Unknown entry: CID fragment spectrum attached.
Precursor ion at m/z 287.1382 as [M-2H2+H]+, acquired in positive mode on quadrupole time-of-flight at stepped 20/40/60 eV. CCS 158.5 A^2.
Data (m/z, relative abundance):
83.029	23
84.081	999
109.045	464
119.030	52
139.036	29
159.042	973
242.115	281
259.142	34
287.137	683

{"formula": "C16H22N2O3", "groups": "phenol, tertiary amine, carbamate, benzene ring, pyrrolidine", "smiles": "O=C1OCCN1CCCN1CCCC1c1ccc(O)cc1", "name": "3-{3-[2-(4-hydroxyphenyl)pyrrolidin-1-yl]propyl}-1,3-oxazolidin-2-one"}
